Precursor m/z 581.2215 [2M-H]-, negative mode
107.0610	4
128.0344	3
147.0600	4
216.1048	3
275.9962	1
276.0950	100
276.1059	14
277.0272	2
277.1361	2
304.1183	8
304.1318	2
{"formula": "C15H18ClN3O", "smiles": "Cc1n[nH]cc1CN1CCOC(c2ccc(Cl)cc2)C1", "name": "(2S)-2-(4-chlorophenyl)-4-[(3-methyl-1H-pyrazol-4-yl)methyl]morpholine", "instrument": "Bruker timsTOF Pro 2", "collision_energy": "stepped 20/40/60 eV", "ccs": "255.7"}
